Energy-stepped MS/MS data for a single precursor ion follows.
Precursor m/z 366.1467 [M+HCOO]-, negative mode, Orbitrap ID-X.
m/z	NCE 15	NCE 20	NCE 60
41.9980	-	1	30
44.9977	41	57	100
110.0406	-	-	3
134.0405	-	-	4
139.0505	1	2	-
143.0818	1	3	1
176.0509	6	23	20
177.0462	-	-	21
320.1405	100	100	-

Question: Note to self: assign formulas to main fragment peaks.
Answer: 320.1405 C16H19FN3O3-; 41.9980 CNO-
Question: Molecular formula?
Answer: C16H20FN3O3
Question: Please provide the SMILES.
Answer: O=C(NC1CC(=O)N(c2cccc(F)c2)C1)N1CCC(O)CC1
